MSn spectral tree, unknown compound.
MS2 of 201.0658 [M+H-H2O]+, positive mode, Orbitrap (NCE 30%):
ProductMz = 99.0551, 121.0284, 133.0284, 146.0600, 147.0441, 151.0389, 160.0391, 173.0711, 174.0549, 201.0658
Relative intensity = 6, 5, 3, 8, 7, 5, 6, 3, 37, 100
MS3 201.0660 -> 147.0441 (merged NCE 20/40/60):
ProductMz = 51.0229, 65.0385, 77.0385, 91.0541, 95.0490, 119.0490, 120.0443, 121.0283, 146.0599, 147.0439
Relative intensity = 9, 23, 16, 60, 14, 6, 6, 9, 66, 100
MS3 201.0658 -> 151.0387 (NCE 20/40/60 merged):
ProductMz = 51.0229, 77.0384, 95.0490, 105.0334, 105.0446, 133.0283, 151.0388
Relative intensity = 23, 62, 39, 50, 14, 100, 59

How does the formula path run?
C11H9N2O2+ -(C2H2N2)-> C9H7O2+
1. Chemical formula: C11H10N2O3
2. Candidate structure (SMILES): c1cccc(C(=O)O)c1Oc1cnn(C)c1
3. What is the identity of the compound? 2-[(1-methyl-1H-pyrazol-4-yl)oxy]benzoic acid
